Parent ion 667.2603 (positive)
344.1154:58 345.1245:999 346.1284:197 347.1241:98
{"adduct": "[2M+Na]+", "neutral_mass": "322.1351", "formula": "C16H22N2O3S", "precursor_ion": "C32H44N4NaO6S2+", "rdbe": "7", "instrument": "Bruker timsTOF Pro 2", "collision_energy": "20 eV", "ccs": "248.8"}
